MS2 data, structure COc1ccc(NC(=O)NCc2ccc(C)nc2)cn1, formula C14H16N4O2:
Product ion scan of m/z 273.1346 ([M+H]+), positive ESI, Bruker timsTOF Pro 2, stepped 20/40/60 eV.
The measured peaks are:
{273.135 0.81 | 151.051 0.96 | 149.072 1.00 | 136.027 0.27 | 123.092 0.21 | 119.024 0.15 | 107.073 0.63 | 106.066 0.22}
CCS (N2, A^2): 170.7
